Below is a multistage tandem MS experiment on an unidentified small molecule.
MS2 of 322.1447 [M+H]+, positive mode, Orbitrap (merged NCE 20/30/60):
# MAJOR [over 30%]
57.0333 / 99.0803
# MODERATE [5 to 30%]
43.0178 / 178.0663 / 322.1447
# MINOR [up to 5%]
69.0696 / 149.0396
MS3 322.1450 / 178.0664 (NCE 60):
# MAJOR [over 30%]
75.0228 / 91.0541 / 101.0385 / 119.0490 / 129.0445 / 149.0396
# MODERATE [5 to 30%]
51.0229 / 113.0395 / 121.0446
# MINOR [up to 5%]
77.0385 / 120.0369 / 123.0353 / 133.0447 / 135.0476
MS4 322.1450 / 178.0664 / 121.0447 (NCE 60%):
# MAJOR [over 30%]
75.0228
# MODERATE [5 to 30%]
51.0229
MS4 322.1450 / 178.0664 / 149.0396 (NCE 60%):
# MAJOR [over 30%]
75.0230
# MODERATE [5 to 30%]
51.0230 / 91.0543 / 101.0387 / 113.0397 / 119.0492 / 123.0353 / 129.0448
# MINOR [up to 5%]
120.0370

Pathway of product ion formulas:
C17H21FNO4+, minus C7H12O3 gives C10H9FNO+, minus C2H3NO gives C8H6F+
C17H21FNO4+, minus C7H12O3 gives C10H9FNO+, minus CH3N gives C9H6FO+
Formula: C17H20FNO4
Smiles: CC1(C(=O)N2CCc3cc(F)c(C(=O)O)cc3C2)CCCOC1
